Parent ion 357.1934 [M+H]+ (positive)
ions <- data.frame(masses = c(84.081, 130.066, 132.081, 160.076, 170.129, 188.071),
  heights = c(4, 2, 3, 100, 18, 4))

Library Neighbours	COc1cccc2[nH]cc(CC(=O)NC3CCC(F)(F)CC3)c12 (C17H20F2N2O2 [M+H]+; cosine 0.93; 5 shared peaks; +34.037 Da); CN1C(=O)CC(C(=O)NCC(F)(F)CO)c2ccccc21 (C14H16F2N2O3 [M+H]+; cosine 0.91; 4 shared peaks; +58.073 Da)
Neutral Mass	356.1848
Candidate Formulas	C10H29N8O2PS (-3.0 ppm), C19H24N4O3 (+3.6 ppm), C15H28F3N2O2P (+5.8 ppm), C14H24F4N4O2 (+7.3 ppm); 49 CHNOPSFCl formulas within 10 ppm
Formula	C19H24N4O3
Precursor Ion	C19H25N4O3+
Diagnostic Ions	84.081 = tetrahydropyridinium (piperidine type)
Smiles	O=C(CN1CCc2ccccc2C1=O)N1CCCC(N2CCNC2=O)C1
Instrument	Bruker timsTOF Pro 2
Collision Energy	40 eV
Ccs	180.6
